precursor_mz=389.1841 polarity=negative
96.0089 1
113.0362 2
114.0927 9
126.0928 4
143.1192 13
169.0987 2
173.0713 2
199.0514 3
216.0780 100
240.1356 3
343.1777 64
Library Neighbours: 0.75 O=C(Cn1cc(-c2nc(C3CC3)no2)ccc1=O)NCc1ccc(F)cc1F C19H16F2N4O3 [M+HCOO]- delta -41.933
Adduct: [M+HCOO]-
Formula: C18H24N4O3
Smiles: CCC(C)NC(=O)CCNC(=O)NCc1cc(-c2ccccc2)no1
Instrument: Bruker timsTOF Pro 2
Collision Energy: 20/40/60 eV combined
Ccs: 195.9
